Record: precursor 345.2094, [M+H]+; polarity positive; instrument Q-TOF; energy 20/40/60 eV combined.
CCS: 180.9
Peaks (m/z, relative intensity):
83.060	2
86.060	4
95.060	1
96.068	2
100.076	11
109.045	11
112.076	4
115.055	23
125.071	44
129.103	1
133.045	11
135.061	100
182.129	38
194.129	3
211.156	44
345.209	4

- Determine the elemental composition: C19H25FN4O
- Please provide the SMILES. c1cc2c(cc1F)C(NCC1OCCN(C)C1c1ccnn1C)CC2
